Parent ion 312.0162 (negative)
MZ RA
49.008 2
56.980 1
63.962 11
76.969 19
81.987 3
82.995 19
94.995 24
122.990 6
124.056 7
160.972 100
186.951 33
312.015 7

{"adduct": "[M-H]-", "formula": "C13H12FNO3S2", "fragments": "186.951 C6H3O3S2-; 124.056 C7H7FN-; 82.995 C4H3S-; 76.969 CHO2S-; 63.962 O2S-", "smiles": "Cc1ccc(F)cc1NC(=O)CS(=O)(=O)c1cccs1", "name": "N-(5-fluoro-2-methylphenyl)-2-(thiophen-2-ylsulfonyl)acetamide", "instrument": "Orbitrap ID-X", "collision_energy": "stepped or merged NCE 20/30/60"}
